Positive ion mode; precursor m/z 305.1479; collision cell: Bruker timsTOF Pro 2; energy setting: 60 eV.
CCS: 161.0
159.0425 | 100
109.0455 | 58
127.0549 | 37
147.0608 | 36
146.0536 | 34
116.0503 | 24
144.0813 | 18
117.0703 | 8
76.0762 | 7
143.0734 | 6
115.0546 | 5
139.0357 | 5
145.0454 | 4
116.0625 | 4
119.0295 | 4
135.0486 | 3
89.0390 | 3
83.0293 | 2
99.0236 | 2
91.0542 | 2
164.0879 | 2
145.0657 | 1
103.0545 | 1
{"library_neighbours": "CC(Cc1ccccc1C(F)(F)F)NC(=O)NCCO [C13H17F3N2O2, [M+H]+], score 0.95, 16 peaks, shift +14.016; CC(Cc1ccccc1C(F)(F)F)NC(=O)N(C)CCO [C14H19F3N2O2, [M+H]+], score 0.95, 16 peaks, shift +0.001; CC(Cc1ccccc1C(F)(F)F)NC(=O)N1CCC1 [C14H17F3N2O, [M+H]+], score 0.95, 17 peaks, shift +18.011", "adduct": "[M+H]+", "formula": "C14H19F3N2O2", "name": "3-(1-hydroxypropan-2-yl)-1-{1-[2-(trifluoromethyl)phenyl]propan-2-yl}urea", "smiles": "CC(CO)NC(=O)NC(C)Cc1ccccc1C(F)(F)F"}
